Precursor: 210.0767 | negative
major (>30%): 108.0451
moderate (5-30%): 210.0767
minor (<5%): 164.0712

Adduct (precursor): [M-H]-. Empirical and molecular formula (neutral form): C10H13NO4. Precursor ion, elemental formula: C10H12NO4-. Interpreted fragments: 108.0451 C6H6NO-. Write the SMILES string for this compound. Cc1ccn(CC(C)(O)C(=O)O)c(=O)c1. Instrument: Orbitrap ID-X. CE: NCE 20%.
